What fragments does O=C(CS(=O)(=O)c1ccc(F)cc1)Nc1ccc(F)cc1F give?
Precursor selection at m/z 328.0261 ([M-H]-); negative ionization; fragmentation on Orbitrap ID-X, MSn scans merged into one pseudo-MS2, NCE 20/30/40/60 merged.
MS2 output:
60.975 <116>
63.962 <999>
78.986 <926>
103.957 <56>
111.025 <114>
173.007 <819>
198.987 <507>
328.026 <85>
